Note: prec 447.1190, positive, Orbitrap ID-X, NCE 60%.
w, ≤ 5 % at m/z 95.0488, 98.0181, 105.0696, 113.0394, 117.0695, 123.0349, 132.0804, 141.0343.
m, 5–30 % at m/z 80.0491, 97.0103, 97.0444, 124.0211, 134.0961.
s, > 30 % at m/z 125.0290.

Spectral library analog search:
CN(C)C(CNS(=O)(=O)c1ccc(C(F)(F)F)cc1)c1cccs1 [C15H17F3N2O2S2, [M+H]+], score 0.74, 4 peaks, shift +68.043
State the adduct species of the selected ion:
[M+H]+
Exact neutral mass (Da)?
446.1134
Formulas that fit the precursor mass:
C33H18S (-2.7 ppm), C22H23FN2O3S2 (-3.8 ppm), C13H20F2N4O11 (+4.6 ppm); 163 CHNOPSFCl formulas within 5 ppm
Give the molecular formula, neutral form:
C22H23FN2O3S2
Which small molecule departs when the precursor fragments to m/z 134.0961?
C13H12FNO3S2
Give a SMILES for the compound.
COc1ccc(F)cc1S(=O)(=O)NCC(c1cccs1)N1CCc2ccccc2C1
